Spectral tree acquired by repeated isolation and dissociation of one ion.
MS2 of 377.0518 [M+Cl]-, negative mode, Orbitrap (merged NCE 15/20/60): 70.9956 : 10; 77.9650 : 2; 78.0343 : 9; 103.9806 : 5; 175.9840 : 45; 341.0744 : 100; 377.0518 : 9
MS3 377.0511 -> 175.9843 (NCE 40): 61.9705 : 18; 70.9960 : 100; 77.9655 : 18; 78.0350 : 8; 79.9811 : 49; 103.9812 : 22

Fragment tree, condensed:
C13H18ClN4O3S2- -(C8H12ClN3O)-> C5H6NO2S2-
- Formula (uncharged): C13H18N4O3S2
- Resolved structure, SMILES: Cc1cc(S(N)(=O)=O)sc1C(=O)NCCCn1ccnc1C
